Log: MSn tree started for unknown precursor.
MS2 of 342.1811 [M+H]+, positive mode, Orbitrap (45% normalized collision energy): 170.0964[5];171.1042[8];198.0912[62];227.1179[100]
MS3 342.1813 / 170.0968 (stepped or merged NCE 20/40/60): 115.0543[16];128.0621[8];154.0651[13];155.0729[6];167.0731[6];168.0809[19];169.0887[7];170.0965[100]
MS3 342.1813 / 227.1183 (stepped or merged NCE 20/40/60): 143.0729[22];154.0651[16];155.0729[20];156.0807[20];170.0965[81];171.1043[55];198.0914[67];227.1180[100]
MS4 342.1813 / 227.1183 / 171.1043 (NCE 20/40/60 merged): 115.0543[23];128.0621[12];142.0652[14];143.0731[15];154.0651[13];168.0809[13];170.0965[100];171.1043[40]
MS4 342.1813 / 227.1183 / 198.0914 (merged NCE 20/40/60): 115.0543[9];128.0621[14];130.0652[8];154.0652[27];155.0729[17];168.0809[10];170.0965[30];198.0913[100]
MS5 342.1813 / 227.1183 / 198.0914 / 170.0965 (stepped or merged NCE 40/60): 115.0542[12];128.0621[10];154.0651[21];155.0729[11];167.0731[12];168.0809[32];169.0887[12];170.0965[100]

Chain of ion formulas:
C19H24N3O3+, minus C7H12N2O3 gives C12H12N+
C19H24N3O3+, minus C5H9NO2 gives C14H15N2O+, minus C2H2NO gives C12H13N+
C19H24N3O3+, minus C5H9NO2 gives C14H15N2O+, minus CH3N gives C13H12NO+, minus CO gives C12H12N+
Formula: C19H23N3O3
Smiles: CCc1nc2ccccc2c(C(=O)NCC(=O)N2CCOCC2)c1C
